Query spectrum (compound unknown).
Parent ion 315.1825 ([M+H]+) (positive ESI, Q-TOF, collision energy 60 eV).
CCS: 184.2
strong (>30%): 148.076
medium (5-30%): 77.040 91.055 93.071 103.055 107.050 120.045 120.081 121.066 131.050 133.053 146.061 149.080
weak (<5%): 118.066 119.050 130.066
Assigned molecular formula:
C17H22N4O2
Any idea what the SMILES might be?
CC(C)Cn1cc(NC(=O)C2NCCOc3ccccc32)cn1
